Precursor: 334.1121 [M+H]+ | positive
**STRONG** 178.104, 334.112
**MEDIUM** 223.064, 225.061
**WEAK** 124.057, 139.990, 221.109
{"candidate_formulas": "C17H17ClFN3O (+1.2 ppm), C12H22F3NO2S2 (+1.3 ppm), C13H23Cl2F2NO2 (-7.7 ppm), C10H16FN7O3S (+8.7 ppm); 63 CHNOPSFCl formulas within 10 ppm", "formula": "C17H17ClFN3O", "fragments": "223.064 C11H12ClN2O+; 178.104 C11H13FN+", "smiles": "c1cc(C(=O)NC2CCCN(c3ccccc3F)C2)c(Cl)cn1", "name": "3-chloro-N-[1-(2-fluorophenyl)piperidin-3-yl]pyridine-4-carboxamide", "instrument": "Bruker timsTOF Pro 2", "collision_energy": "20 eV", "ccs": "180.6"}
